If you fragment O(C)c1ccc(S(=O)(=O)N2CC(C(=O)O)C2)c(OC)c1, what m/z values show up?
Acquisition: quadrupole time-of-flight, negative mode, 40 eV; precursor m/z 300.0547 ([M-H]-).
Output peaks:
# moderate
117.998 [C3H4NO2S-]
# major
63.963 [O2S-], 64.971 [HO2S-], 92.027 [C6H4O-], 107.052, 108.022, 121.030 [C7H5O2-], 122.037 [C7H6O2-], 123.009, 138.032, 139.993 [C6H4O2S-], 171.012 [C7H7O3S-]
Ion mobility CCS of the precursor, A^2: 164.3
